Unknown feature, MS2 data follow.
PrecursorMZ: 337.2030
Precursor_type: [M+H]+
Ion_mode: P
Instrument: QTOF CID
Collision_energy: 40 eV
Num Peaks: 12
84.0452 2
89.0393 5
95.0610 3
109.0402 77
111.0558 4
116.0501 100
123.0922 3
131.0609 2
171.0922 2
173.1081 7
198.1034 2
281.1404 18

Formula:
C20H24N4O
Give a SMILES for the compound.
C=CCN(Cc1cccc(C#N)c1)C(=O)c1cn(C(C)(C)C)nc1C
